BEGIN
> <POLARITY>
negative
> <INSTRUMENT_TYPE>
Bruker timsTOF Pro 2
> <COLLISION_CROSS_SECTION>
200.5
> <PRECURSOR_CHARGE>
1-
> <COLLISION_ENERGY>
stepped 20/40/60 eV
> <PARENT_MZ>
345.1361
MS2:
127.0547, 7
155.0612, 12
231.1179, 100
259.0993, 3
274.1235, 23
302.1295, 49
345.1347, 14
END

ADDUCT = [M-H]-
FORMULA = C20H18N4O2
NEUTRAL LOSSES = CHNO (isocyanic acid) to 302.1295
SMILES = c1(C(=O)NC(C)(C(N)=O)c2ccccc2)cnnc(-c2ccccc2)c1
